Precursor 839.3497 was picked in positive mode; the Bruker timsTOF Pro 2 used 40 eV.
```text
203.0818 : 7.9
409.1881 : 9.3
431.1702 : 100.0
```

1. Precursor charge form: [2M+Na]+
2. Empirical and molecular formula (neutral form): C22H24N4O4
3. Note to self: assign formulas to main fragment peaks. 203.0818 C11H11N2O2+
4. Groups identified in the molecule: amide, benzene ring, imidazole
5. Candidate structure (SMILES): CN(C)C(=O)C1CN(C(=O)CCn2c(=O)n(C)c3ccccc32)c2ccccc2O1
